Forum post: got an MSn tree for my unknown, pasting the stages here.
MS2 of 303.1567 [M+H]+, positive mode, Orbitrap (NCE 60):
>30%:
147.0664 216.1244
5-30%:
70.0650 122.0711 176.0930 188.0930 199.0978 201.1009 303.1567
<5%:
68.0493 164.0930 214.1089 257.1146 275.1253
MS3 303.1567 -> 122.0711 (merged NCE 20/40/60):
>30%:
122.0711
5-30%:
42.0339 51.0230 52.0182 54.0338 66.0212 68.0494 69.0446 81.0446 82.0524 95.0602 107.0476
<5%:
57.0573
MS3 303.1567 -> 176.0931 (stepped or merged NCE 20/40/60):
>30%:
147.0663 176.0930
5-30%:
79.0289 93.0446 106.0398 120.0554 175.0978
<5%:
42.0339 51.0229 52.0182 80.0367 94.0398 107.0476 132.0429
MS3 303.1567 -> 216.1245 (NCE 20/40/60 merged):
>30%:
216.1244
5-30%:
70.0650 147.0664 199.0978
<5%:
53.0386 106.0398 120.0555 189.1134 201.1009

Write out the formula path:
C14H19N6O2+ -(C6H9NO2)-> C8H10N5+
C14H19N6O2+ -(C3H5NO2)-> C11H14N5+
- What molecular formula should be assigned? C14H18N6O2
- Propose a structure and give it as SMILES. Cc1nc(N2CCC(N3CCOC3=O)C2)c2cnn(C)c2n1
